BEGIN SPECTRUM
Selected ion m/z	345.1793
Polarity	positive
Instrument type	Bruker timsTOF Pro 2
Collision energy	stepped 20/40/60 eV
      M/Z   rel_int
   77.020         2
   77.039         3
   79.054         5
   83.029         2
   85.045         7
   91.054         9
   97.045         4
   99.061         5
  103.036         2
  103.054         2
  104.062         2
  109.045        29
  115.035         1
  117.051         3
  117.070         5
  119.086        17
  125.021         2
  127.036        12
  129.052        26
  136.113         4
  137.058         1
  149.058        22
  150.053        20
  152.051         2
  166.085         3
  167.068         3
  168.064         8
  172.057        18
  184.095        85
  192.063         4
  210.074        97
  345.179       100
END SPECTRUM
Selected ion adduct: [M+H]+
What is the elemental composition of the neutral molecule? C17H23F3N2O2
Fragment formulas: 210.074 C8H11F3NO2+, 184.095 C7H13F3NO+, 150.053 C6H7F3N+, 149.058 C7H8F3+, 129.052 C7H7F2+
Loss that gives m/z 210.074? C9H13N
Structure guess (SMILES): Cc1cccc(CCNC(=O)N2CCC(C(O)C(F)(F)F)CC2)c1
